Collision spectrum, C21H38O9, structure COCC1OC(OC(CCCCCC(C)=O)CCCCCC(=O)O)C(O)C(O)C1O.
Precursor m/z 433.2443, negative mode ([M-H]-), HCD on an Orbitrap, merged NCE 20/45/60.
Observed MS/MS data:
55.0185 <3>[C3H3O-] 57.0342 <5>[C3H5O-] 58.0056 <4>[C2H2O2-] 59.0135 <63>[C2H3O2-] 71.0135 <21>[C3H3O2-] 73.0292 <7>[C3H5O2-] 83.0135 <5>[C4H3O2-] 89.0242 <4>[C3H5O3-] 97.0291 <3>[C5H5O2-] 99.0812 <3>[C6H11O-] 101.0242 <3>[C4H5O3-] 113.0968 <3>[C7H13O-] 115.0400 <3>[C5H7O3-] 142.0268 <3>[C6H6O4-] 211.1695 <3>[C13H23O2-] 239.1643 <45>[C14H23O3-] 257.1747 <56>[C14H25O4-] 433.2414 <100>[C21H37O9-]
